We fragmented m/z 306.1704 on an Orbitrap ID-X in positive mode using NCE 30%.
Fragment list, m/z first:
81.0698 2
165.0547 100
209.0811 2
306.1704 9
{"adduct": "[M+H]+", "neutral_mass": "305.1627", "formula": "C17H23NO4", "smiles": "COc1ccc(C(=O)N2CCOC3CCCCC32)cc1OC"}
